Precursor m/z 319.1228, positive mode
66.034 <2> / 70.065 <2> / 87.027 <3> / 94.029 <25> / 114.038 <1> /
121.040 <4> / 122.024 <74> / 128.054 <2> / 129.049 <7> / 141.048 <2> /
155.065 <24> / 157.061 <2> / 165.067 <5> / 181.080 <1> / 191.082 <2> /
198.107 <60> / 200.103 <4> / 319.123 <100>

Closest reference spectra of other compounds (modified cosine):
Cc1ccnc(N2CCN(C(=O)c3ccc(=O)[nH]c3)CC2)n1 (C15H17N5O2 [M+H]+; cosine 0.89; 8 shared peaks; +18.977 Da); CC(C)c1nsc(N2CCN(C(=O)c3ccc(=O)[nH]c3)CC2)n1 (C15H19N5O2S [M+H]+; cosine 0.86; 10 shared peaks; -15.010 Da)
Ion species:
[M+H]+
Molecular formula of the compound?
C15H18N4O2S
What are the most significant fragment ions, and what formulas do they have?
198.107 C9H16N3S+; 155.065 C7H11N2S+; 129.049 C5H9N2S+; 122.024 C6H4NO2+; 94.029 C5H4NO+
DBE:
9
Structure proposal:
Cc1nc(N2CCN(C(=O)c3cccnc3O)CC2)sc1C
Which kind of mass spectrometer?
Bruker timsTOF Pro 2
CE:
stepped 20/40/60 eV
Collision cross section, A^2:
166.6
